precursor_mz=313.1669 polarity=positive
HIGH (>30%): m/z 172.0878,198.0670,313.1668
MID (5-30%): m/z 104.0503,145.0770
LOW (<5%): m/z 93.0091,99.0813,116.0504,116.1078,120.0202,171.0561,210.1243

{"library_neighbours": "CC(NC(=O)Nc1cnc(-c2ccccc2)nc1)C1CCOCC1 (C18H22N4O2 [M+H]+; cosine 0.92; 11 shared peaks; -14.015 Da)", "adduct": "[M+H]+", "candidate_formulas": "C14H29FO2S2 (+1.0 ppm), C17H20N4O2 (+3.2 ppm), C9H25ClN8S (-4.9 ppm), C14H24ClF3N2 (+5.2 ppm), C14H30ClO3P (-8.0 ppm); 31 CHNOPSFCl formulas within 10 ppm", "formula": "C17H20N4O2", "smiles": "N(C(=O)NC1CCCOCC1)c1cnc(-c2ccccc2)nc1", "instrument": "Bruker timsTOF Pro 2", "collision_energy": "20/40/60 eV combined", "ccs": "183.7"}
